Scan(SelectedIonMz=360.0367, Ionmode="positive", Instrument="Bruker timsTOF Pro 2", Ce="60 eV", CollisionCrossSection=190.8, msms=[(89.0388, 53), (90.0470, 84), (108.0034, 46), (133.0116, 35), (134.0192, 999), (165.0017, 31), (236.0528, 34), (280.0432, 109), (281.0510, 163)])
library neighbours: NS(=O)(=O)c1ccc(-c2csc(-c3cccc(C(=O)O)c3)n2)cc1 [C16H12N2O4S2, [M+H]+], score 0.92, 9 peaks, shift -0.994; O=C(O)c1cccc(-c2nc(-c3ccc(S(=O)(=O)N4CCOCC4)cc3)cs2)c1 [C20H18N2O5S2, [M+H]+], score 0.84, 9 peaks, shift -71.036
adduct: [M+H]+
neutral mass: 359.0286
candidate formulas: C17H13NO4S2 (+2.3 ppm), C15H12F3NO2S2 (+9.1 ppm), C20H7F2N3S (-9.6 ppm); 138 CHNOPSFCl formulas within 10 ppm
formula: C17H13NO4S2
fragments: 281.0510 C16H11NO2S+, 280.0432 C16H10NO2S+, 236.0528 C15H10NS+, 108.0034 C6H4S+, 89.0388 C7H5+
smiles: CS(=O)(=O)c1ccc(-c2csc(-c3cccc(C(=O)O)c3)n2)cc1
